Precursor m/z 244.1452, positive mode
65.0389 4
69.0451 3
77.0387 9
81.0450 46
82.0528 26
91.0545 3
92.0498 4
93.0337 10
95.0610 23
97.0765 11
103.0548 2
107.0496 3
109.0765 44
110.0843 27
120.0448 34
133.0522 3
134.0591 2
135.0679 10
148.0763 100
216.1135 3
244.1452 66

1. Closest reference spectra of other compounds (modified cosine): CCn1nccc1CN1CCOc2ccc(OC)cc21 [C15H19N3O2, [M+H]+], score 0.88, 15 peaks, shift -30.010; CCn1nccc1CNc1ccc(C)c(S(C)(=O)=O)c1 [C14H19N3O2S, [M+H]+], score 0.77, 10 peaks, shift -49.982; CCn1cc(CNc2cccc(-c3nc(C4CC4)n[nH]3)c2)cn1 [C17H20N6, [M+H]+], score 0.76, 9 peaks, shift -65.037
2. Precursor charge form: [M+H]+
3. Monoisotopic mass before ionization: 243.1372
4. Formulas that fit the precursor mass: C14H17N3O (+3.1 ppm), C9H17F4N3 (+8.5 ppm), C7H14FN9 (+9.5 ppm); 8 CHNOPSFCl formulas within 10 ppm
5. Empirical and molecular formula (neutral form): C14H17N3O
6. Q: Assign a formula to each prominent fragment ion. 148.0763 C9H10NO+, 120.0448 C7H6NO+, 110.0843 C6H10N2+, 109.0765 C6H9N2+, 97.0765 C5H9N2+, 95.0610 C5H7N2+, 82.0528 C4H6N2+, 81.0450 C4H5N2+
7. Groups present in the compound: aniline nitrogen; benzene ring; pyrazole
8. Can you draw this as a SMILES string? c1ccc2c(c1)N(Cc1ccnn1CC)CCO2
9. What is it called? 4-[(1-ethyl-1H-pyrazol-5-yl)methyl]-3,4-dihydro-2H-1,4-benzoxazine
10. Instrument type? Bruker timsTOF Pro 2
11. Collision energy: stepped 20/40/60 eV
12. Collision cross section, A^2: 156.1
